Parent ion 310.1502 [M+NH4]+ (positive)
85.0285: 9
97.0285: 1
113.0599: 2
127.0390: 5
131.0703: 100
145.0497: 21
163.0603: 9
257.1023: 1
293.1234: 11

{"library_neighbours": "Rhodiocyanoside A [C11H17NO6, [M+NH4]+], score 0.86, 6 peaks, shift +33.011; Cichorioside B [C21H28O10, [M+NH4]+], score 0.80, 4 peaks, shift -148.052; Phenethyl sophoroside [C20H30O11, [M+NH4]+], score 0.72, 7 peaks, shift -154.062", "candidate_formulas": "C9H20F3N2O3P (0.0 ppm), C12H20O8 (+1.9 ppm), C13H16N4O4 (-2.7 ppm), C13H19ClF2N2O (+3.3 ppm); 13 CHNOPSFCl formulas within 5 ppm", "formula": "C12H20O8", "fragments": "293.1234 C12H21O8+, 163.0603 C6H11O5+, 145.0497 C6H9O4+, 131.0703 C6H11O3+, 85.0285 C4H5O2+", "neutral_losses": "H3N (ammonia from the adduct) to 293.1234", "class": "Fatty Acyls / Fatty acyl glycosides", "groups": "lactone; alcohol; glycoside", "smiles": "CC1(C)COC(=O)C1OC1OC(CO)C(O)C(O)C1O", "name": "Pantoyl lactone glucoside", "reported_from": "Lygodium japonicum", "instrument": "Orbitrap ID-X", "collision_energy": "NCE 15"}
